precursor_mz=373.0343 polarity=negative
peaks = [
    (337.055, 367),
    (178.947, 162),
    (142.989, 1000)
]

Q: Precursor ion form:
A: [M+Cl]-
Q: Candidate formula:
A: C13H14ClF3N2O3
Q: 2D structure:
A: CCC(C)NC(=O)NC1(C(F)(F)F)Oc2ccc(Cl)cc2O1
Q: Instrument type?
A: Orbitrap ID-X
Q: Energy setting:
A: 15% (normalized)
